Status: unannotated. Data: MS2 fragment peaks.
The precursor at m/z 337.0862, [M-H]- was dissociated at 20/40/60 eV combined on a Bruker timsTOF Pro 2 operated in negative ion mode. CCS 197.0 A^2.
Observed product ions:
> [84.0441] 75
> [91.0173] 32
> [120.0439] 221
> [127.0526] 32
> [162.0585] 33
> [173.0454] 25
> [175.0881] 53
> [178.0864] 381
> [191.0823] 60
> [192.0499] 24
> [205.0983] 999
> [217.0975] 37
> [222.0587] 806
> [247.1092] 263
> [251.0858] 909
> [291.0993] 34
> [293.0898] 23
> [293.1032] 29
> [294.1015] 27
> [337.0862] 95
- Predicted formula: C15H18N2O5S
- SMILES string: COc1ccc(CNC(=O)C2CSCN2C(C)=O)cc1C(=O)O
- Compound: 5-{[(3-acetyl-1,3-thiazolidin-4-yl)formamido]methyl}-2-methoxybenzoic acid
